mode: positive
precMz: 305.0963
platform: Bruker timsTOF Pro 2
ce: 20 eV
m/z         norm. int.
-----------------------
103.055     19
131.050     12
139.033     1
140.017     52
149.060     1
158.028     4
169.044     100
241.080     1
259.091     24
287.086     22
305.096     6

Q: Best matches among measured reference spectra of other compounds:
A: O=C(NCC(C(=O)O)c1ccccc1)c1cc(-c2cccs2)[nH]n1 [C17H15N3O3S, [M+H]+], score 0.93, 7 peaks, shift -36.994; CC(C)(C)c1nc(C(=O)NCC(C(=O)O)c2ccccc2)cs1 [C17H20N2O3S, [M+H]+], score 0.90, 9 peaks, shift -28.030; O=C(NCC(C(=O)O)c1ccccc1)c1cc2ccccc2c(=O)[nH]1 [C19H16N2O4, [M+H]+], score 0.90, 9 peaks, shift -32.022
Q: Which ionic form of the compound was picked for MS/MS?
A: [M+H]+
Q: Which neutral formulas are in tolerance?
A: C13H10F2N6O (+2.0 ppm), C15H16N2O3S (+2.8 ppm), C18H12F4 (+5.0 ppm), C13H13FN6S (-5.3 ppm), C9H19Cl2FN4O2 (+7.0 ppm); 59 CHNOPSFCl formulas within 10 ppm
Q: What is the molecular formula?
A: C15H16N2O3S
Q: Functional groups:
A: carboxylic acid; amide; benzene ring; thiazole
Q: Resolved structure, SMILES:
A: Cc1sc(C)nc1C(=O)NCC(C(=O)O)c1ccccc1
